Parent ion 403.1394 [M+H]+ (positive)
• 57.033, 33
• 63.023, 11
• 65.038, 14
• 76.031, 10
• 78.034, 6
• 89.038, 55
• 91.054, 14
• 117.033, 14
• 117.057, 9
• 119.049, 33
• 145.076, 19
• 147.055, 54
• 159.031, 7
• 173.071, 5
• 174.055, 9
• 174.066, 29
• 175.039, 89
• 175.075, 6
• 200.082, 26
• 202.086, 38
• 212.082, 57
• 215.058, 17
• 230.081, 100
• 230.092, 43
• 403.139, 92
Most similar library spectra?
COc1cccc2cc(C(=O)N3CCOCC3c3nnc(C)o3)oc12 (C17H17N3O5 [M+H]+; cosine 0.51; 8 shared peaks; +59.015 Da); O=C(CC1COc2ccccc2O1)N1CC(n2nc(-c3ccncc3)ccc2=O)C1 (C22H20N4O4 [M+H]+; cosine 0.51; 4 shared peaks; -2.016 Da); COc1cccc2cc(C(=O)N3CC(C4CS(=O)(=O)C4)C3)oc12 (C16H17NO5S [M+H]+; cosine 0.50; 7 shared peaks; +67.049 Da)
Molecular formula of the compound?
C22H18N4O4
Which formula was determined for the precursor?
C22H19N4O4+
What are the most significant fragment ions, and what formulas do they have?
230.081 C13H12NO3+, 212.082 C12H10N3O+, 175.039 C10H7O3+
What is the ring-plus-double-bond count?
16
Annotated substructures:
amide, methoxy, benzene ring, pyridine, furan
Q: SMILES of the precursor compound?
COc1cccc2cc(C(=O)N3CC(n4nc(-c5ccncc5)ccc4=O)C3)oc12
Instrument:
Orbitrap ID-X, MSn scans merged into one pseudo-MS2
Which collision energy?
stepped or merged NCE 20/30/40/60
